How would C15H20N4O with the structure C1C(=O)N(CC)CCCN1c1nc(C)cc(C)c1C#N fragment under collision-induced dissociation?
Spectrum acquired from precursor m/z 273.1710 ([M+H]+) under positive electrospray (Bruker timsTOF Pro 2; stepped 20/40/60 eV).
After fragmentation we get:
tall [>30%]: 273.172 188.119 174.103 86.097 72.081 | medium [5-30%]: 162.103 160.087 84.081
Collision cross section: 161.6
